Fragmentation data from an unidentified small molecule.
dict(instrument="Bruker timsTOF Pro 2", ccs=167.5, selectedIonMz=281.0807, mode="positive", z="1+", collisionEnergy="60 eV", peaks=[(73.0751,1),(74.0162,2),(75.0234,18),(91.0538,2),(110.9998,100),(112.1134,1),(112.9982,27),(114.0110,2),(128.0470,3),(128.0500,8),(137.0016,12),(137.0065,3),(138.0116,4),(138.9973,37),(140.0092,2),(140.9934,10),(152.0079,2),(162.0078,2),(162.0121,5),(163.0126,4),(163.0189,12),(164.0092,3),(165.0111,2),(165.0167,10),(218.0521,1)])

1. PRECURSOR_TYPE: [M+H]+
2. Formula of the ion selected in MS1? C12H14ClN4O2+
3. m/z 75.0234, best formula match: C6H3+
4. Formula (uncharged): C12H13ClN4O2
5. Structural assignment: c1(-c2ccc(Cl)cc2)nc(CN(C)CC(N)=O)no1
